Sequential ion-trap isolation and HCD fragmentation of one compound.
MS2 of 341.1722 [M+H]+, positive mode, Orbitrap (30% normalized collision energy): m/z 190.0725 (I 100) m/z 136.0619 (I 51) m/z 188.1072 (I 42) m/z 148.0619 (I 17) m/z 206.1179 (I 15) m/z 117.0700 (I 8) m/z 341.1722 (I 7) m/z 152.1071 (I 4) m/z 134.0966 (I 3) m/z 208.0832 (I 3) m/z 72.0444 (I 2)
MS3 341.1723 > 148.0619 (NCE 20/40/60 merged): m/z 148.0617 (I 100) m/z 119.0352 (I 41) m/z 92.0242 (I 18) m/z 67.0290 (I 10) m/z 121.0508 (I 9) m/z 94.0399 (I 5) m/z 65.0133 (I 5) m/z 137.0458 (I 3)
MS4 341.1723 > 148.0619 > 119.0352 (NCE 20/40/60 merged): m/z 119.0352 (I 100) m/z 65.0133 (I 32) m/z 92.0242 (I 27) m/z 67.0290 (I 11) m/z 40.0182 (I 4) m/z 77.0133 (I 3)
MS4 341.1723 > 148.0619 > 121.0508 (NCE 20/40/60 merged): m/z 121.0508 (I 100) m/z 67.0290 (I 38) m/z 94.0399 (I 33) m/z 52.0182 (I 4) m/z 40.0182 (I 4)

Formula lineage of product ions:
C17H21N6O2+ -(C11H15NO2)-> C6H6N5+ -(CH3N)-> C5H3N4+
C17H21N6O2+ -(C11H15NO2)-> C6H6N5+ -(CHN)-> C5H5N4+
What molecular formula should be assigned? C17H20N6O2. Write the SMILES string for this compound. O=C(CCNc1ncnc2nc[nH]c12)NC(CO)Cc1ccccc1.
